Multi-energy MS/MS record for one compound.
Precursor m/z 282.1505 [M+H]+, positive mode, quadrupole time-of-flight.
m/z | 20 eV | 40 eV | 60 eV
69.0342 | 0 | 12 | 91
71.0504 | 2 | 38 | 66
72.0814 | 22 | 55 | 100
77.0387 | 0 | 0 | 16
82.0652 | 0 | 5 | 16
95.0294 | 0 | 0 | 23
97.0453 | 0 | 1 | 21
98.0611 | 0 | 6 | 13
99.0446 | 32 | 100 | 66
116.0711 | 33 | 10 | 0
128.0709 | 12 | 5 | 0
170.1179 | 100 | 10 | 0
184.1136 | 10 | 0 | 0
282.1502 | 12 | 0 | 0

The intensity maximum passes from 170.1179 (C9H16NO2+) at low energy to 72.0814 (C4H10N+) at high energy.
{"fragments": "170.1179 C9H16NO2+, 128.0709 C6H10NO2+, 116.0711 C5H10NO2+, 99.0446 C5H7O2+, 98.0611 C5H8NO+, 97.0453 C6H6F+, 95.0294 C6H4F+, 82.0652 C5H8N+", "formula": "C15H20FNO3", "smiles": "CCC(CNC(=O)C1CCOC1)Oc1ccccc1F"}
